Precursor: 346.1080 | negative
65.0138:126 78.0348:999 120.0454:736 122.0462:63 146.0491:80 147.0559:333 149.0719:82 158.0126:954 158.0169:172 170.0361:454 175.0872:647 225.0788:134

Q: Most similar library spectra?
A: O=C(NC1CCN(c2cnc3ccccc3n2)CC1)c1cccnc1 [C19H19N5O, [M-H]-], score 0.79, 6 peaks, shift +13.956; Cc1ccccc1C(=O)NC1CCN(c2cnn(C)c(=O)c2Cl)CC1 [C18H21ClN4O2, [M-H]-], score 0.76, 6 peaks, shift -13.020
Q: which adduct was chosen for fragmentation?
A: [M-H]-
Q: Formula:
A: C16H18ClN5O2
Q: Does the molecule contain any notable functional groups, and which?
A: amide, pyridine, piperidine, aryl chloride
Q: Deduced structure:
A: Cn1ncc(N2CCC(NC(=O)c3cccnc3)CC2)c(Cl)c1=O
Q: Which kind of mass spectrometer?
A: Bruker timsTOF Pro 2
Q: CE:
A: 40 eV
Q: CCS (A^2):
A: 185.8
